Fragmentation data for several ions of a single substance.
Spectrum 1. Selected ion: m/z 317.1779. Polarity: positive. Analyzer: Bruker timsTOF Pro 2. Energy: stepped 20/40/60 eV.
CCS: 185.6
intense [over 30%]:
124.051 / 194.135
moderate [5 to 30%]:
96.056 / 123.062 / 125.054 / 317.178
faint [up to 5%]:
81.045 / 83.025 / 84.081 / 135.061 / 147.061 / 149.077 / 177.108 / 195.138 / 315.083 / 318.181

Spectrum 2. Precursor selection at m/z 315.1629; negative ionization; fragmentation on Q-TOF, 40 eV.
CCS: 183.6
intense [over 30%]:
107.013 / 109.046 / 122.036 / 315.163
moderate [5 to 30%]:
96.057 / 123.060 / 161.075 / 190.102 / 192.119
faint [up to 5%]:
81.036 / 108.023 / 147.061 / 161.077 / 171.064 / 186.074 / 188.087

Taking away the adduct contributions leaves 316.1706 from 317.1779 as [M+H]+, 316.1702 from 315.1629 as [M-H]-.
FORMULA	C17H21FN4O
FRAGMENTS	from the [M-H]- precursor, 190.102 C12H13FN-, 122.036 C5H4N3O-, 109.046 C7H6F-, 107.013 C4HN3O-, 96.057 C4H6N3-
SMILES	n1(C)nccc1NC(=O)N1CCC(c2ccc(F)cc2C)CC1
